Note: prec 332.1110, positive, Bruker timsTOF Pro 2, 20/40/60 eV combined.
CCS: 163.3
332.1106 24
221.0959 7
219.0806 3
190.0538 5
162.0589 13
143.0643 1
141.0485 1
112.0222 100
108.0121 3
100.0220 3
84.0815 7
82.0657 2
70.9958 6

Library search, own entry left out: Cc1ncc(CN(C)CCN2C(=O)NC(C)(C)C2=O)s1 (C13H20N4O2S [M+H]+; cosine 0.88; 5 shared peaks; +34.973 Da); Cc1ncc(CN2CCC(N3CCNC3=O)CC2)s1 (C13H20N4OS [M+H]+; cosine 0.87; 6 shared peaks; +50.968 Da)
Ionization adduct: [M+H]+
State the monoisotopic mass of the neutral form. 331.1024
Which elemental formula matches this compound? C13H21N3O3S2
Identify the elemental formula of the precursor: C13H22N3O3S2+
Note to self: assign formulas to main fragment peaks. 162.0589 C6H12NO2S+, 112.0222 C5H6NS+, 84.0815 C5H10N+
Which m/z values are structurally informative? 84.0815 = tetrahydropyridinium (piperidine type)
Best-matching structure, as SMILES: Cc1ncc(CN(C)C(=O)C2CCN(S(C)(=O)=O)CC2)s1
